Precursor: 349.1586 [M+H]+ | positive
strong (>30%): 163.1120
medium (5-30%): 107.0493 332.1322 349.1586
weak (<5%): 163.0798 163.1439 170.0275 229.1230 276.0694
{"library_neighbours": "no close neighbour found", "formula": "C18H24N2O3S", "fragments": "332.1322 C18H22NO3S+, 163.1120 C11H15O+, 107.0493 C7H7O+", "neutral_losses": "H3N (ammonia) to 332.1322", "diagnostic_ions": "107.0493 = hydroxybenzyl", "smiles": "CCCCOc1ccc(CCC=C2SC(=O)N(CCN)C2=O)cc1", "instrument": "Orbitrap ID-X", "collision_energy": "20% (normalized)"}
